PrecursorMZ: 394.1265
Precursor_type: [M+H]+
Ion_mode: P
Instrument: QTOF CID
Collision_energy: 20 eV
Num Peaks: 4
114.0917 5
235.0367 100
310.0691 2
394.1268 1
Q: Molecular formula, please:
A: C20H18F3NO4
Q: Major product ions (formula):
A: 235.0367 C13H6F3O+, 114.0917 C6H12NO+
Q: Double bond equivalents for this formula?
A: 11
Q: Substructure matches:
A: carboxylic acid; amide; benzene ring; aryl fluoride
Q: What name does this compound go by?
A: 2-[N-(oxan-4-yl)-1-{3',4',5'-trifluoro-[1,1'-biphenyl]-4-yl}formamido]acetic acid
Q: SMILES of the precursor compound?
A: O=C(O)CN(C(=O)c1ccc(-c2cc(F)c(F)c(F)c2)cc1)C1CCOCC1
